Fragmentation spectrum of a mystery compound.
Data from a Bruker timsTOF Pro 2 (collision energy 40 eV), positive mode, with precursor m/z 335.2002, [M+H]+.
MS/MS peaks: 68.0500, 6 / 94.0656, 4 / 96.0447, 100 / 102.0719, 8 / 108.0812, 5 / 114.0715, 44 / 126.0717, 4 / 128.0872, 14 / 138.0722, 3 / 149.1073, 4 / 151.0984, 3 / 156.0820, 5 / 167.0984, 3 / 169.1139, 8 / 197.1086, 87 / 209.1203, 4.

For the [M+H]+ case the neutral comes to 335.2002 - 1.0073 = 334.1929 Da.
Formula: C16H23FN6O, +3.5 ppm, RDBE 8 (one of 27 candidates at 10 ppm).
Breaking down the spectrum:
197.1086 C10H14FN2O+, loss of C6H10N4
169.1139 C9H14FN2+, loss of C7H10N4O
128.0872 C7H11FN+, loss of C9H13N5O
114.0715 C6H9FN+, loss of C10H15N5O
96.0447 C5H6NO+, loss of C11H18FN5
Substructure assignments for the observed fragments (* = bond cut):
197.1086 *CC1CC(F)CN1Cc1cc(C)no1
114.0715 *CC1CC(F)CN1C*
96.0447 *Cc1cc(C)no1
Annotation: Cc1cc(CN2CC(F)CC2CN(C)Cc2nccc(N)n2)on1, C16H23FN6O
